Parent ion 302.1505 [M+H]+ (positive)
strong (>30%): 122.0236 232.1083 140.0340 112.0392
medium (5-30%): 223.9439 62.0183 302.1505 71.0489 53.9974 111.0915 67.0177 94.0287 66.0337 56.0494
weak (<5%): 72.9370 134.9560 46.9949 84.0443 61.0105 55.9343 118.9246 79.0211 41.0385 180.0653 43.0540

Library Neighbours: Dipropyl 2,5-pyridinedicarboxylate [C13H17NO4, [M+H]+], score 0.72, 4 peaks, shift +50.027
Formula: C16H19N3O3
Smiles: N#CC1CCN(C(=O)c2cccnc2OC2CCOC2)CC1
Instrument: Orbitrap ID-X, MSn scans merged into one pseudo-MS2
Collision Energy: NCE 15/20/40/60 merged
